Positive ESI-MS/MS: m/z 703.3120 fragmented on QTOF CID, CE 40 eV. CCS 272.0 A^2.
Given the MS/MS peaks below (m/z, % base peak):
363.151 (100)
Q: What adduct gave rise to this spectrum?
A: [2M+Na]+
Q: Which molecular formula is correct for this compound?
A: C20H24N2OS
Q: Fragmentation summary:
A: 363.151 C20H24N2NaOS+
Q: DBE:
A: 10
